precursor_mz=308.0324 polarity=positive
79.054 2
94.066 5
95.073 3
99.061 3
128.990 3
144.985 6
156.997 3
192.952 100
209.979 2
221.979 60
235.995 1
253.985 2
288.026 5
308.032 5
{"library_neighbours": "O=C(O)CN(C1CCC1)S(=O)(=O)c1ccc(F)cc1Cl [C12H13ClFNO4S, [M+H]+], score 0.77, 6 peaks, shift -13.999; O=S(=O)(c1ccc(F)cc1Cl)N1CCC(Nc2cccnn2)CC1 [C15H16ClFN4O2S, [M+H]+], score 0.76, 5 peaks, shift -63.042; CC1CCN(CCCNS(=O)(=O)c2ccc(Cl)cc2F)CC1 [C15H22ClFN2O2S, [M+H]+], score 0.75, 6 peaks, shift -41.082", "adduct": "[M+H]+", "formula": "C12H12ClF2NO2S", "fragments": "288.026 C12H12ClFNO2S+; 221.979 C7H6ClFNO2S+; 192.952 C6H3ClFO2S+; 128.990 C6H3ClF+; 94.066 C6H8N+", "smiles": "O=S(=O)(c1ccc(F)cc1Cl)N1CC2C(CF)C2C1", "name": "(1R,5S,6R)-3-(2-chloro-4-fluorobenzenesulfonyl)-6-(fluoromethyl)-3-azabicyclo[3.1.0]hexane", "instrument": "Bruker timsTOF Pro 2", "collision_energy": "20 eV", "ccs": "157.4"}
